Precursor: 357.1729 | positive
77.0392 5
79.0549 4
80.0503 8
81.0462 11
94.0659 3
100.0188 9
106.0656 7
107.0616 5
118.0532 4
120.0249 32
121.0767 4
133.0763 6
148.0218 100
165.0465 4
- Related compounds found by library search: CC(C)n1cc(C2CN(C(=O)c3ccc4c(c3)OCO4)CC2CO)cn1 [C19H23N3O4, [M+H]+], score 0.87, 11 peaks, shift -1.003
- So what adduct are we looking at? [M+H]+
- Formulas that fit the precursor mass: C19H21FN4O2 (+2.2 ppm), C18H25FO6 (+5.9 ppm), C15H27ClF2N2O3 (-6.2 ppm), C24H21FN2 (-9.1 ppm); 63 CHNOPSFCl formulas within 10 ppm
- What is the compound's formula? C19H21FN4O2
- Which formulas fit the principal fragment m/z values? 165.0465 C8H6FN2O+; 133.0763 C8H9N2+; 120.0249 C7H3FN+; 106.0656 C7H8N+
- Groups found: amide; alcohol; nitrile; benzene ring; pyrrolidine; pyrazole; aryl fluoride
- Which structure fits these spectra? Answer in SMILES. CC(C)n1cc(C2CN(C(=O)c3cccc(F)c3C#N)CC2CO)cn1
- Name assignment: 2-fluoro-6-[(3S,4R)-3-(hydroxymethyl)-4-[1-(propan-2-yl)-1H-pyrazol-4-yl]pyrrolidine-1-carbonyl]benzonitrile
- Instrument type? Bruker timsTOF Pro 2
- Which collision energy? 60 eV
- CCS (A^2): 181.4
